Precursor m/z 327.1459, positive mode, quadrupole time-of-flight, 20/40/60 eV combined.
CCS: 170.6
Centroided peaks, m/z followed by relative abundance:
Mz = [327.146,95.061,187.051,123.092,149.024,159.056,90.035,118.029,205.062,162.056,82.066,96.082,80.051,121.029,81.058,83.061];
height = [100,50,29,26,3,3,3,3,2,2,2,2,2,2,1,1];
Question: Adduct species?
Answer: [M+H]+
Question: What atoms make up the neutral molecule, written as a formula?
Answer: C17H18N4O3
Question: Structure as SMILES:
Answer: Cc1nnc(-c2cccc(C(=O)OCCCc3cnn(C)c3)c2)o1
